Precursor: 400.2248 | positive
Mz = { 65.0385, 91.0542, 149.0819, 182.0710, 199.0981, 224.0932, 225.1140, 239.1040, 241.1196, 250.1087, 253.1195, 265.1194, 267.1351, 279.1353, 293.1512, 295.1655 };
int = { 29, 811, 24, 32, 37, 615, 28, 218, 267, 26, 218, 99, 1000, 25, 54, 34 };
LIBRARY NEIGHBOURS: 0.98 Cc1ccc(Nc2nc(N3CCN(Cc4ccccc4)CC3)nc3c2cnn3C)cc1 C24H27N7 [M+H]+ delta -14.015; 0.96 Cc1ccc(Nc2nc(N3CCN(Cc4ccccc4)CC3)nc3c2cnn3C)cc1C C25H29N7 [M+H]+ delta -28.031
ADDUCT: [M+H]+
CANDIDATE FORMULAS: C12H30FN9O3S (-0.3 ppm), C18H36F2NO2PS (+0.7 ppm), C23H25N7 (+1.0 ppm), C16H31F2N3O6 (-1.4 ppm), C18H35ClFNO5 (-3.1 ppm); 31 CHNOPSFCl formulas within 5 ppm
FORMULA: C23H25N7
FRAGMENTS: 293.1512 C16H17N6+; 267.1351 C14H15N6+; 265.1194 C14H13N6+; 253.1195 C13H13N6+; 241.1196 C12H13N6+; 239.1040 C12H11N6+; 224.0932 C12H10N5+; 91.0542 C7H7+
SMILES: Cn1ncc2c(Nc3ccccc3)nc(N3CCN(Cc4ccccc4)CC3)nc21
INSTRUMENT: Orbitrap ID-X
COLLISION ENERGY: 60% (normalized)
